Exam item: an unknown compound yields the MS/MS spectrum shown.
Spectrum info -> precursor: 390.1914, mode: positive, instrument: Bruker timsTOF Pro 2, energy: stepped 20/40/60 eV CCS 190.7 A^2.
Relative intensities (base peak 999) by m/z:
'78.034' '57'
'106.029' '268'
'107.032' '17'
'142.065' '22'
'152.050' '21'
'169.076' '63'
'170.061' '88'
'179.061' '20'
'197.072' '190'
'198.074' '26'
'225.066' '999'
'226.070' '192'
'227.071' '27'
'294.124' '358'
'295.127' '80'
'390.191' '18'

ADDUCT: [M+H]+
FORMULA: C22H23N5O2
GROUPS: amide; benzene ring; pyridine; pyrrolidine; pyrazole
SMILES: Cc1n[nH]c(C)c1C1CCCN1C(=O)c1cccc(NC(=O)c2cccnc2)c1
